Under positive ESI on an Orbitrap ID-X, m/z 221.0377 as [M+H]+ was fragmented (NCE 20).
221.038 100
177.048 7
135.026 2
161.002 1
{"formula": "C10H8N2O2S", "groups": "carboxylic acid, benzene ring, thiazole", "smiles": "Nc1nc(-c2ccc(C(=O)O)cc2)cs1"}
